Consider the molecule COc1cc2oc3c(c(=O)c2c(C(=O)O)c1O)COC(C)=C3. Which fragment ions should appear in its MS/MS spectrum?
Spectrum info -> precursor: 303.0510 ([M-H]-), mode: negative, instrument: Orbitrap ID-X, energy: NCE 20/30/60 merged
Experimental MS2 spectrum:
strong (>30%): 244.0366 [C13H8O5-] 259.0599 [C14H11O5-] 303.0493 [C15H11O7-]
medium (5-30%): 145.0292 [C9H5O2-] 172.0527 173.0241 [C10H5O3-] 201.0188 [C11H5O4-]
weak (<5%): 144.0579 157.0292 [C10H5O2-] 171.0450 187.0399 [C11H7O3-] 188.0477 [C11H8O3-] 215.0345 [C12H7O4-] 216.0422 [C12H8O4-] 229.0136 [C12H5O5-]
